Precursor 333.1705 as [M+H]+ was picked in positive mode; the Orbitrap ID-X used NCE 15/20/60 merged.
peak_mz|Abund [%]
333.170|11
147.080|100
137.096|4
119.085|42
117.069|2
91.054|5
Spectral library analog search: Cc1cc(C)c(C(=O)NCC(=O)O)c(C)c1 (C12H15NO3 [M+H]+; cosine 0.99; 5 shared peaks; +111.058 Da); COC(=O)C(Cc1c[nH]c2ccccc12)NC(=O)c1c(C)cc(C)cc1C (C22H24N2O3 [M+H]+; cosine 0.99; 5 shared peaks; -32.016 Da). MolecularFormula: C20H20N4O. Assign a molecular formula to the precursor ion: C20H21N4O+. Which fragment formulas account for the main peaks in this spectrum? 147.080 C10H11O+, 119.085 C9H11+. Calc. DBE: 13. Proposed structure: N(Cc1nccnc1-c1cccnc1)C(=O)c1c(C)cc(C)cc1C.
